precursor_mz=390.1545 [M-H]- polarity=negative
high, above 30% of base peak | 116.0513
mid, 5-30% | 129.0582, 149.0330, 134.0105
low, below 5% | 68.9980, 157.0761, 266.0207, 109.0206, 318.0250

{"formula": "C19H20F3N5O", "smiles": "Cn1cc(CNC(=O)N2CCCn3c(cc4ccccc43)C2)c(C(F)(F)F)n1", "instrument": "Bruker timsTOF Pro 2", "collision_energy": "60 eV", "ccs": "188.7"}
